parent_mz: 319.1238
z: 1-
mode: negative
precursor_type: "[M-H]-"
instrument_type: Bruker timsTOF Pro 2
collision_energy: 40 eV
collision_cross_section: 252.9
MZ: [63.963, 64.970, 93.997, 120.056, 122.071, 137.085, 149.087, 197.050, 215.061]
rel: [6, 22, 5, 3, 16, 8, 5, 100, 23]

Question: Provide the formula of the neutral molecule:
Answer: C15H20N4O2S
Question: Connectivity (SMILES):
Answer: S(=O)(=O)(CCc1ccccc1)NCc1nnc(C2CC2)n1C
Question: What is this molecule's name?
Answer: N-[(5-cyclopropyl-4-methyl-4H-1,2,4-triazol-3-yl)methyl]-2-phenylethane-1-sulfonamide
